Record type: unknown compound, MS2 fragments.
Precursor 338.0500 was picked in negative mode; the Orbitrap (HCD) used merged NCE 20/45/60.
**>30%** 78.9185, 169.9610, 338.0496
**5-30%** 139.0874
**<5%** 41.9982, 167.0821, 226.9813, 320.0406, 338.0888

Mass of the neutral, [M-H]- basis: 338.0500 + 1.0073 = 339.0573 Da
Allowing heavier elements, C14H18BrN3O2 fits at -2.8 ppm (RDBE 7).
Which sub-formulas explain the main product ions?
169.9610 C6H5BrN-, loss of C8H12N2O2
167.0821 C8H11N2O2-, loss of C6H6BrN
139.0874 C7H11N2O-, loss of C7H6BrNO
78.9185 Br-, loss of C14H17N3O2; bromide
41.9982 CNO-, loss of C13H17BrN2O; cyanate
Identified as NC(=O)C1CCN(CC(=O)Nc2ccc(Br)cc2)CC1 (molecular formula C14H18BrN3O2).
